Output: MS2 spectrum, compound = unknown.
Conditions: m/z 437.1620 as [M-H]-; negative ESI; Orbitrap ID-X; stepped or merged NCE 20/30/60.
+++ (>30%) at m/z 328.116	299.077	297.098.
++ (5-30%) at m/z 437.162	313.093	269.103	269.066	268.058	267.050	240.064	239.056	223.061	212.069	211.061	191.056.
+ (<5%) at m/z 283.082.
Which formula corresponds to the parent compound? C23H23FN4O4
What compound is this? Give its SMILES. CCOc1cc(C2C(C(=O)OC)=C(C)Nc3ncnn32)ccc1OCc1ccccc1F
